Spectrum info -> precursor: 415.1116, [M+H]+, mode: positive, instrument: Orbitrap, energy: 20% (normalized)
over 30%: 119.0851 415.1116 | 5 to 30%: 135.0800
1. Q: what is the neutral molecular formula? C24H18N2O3S
2. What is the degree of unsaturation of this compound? 17
3. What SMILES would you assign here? O=c1nc(N2CCOCC2)oc2c(-c3cccc4c3sc3ccccc34)cccc12
4. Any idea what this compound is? LTURM34
